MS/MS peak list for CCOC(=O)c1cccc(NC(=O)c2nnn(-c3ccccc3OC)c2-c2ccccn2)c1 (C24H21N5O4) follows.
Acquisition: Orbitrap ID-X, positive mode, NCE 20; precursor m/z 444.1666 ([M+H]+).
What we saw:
211.086 -> I=4
223.086 -> I=6
225.102 -> I=11
236.058 -> I=23
251.081 -> I=58
279.088 -> I=100
293.092 -> I=7
370.119 -> I=2
401.135 -> I=2
416.161 -> I=2
444.166 -> I=57
